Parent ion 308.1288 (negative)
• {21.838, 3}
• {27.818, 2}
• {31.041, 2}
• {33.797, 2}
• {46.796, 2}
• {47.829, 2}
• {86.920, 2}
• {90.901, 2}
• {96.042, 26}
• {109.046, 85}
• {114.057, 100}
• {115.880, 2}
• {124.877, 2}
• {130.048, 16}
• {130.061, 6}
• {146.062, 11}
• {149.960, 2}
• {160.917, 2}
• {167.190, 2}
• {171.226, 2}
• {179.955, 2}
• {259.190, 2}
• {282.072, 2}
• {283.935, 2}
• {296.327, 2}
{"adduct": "[M-H]-", "neutral_mass": "309.1376", "candidate_formulas": "C13H25Cl2N3O (-4.5 ppm), C16H20FNO4 (-5.0 ppm), C15H15N7O (+7.3 ppm), C13H21F2NO5 (-8.7 ppm), C15H23N3S2 (+8.9 ppm); 33 CHNOPSFCl formulas within 10 ppm", "formula": "C16H20FNO4", "fragments": "130.048 C5H8NO3-; 109.046 C7H6F-", "smiles": "CC(CCc1ccccc1F)C(=O)N1CCOC(C(=O)O)C1", "instrument": "Bruker timsTOF Pro 2", "collision_energy": "60 eV", "ccs": "171.1"}
